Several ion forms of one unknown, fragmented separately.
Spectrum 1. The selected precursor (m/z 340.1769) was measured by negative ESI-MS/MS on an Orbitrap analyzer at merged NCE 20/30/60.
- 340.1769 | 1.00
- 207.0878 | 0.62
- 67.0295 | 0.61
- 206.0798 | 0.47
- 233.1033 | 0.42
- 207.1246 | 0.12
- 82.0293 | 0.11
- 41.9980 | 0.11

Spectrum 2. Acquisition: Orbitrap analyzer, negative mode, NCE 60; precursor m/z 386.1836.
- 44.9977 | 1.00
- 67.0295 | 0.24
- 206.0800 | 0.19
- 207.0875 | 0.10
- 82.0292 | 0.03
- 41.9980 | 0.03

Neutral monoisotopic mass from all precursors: 341.1842 from 340.1769 as [M-H]-, 341.1854 from 386.1836 as [M+HCOO]-.
FORMULA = C18H23N5O2
FRAGMENTS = from the [M-H]- precursor, 233.1033 C11H13N4O2-; 207.1246 C10H15N4O-; 207.0878 C9H11N4O2-; 206.0798 C9H10N4O2-; 67.0295 C3H3N2-
SMILES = C1CN(CC(=O)NCCCn2ccnc2)C(=O)N1c1ccc(C)cc1
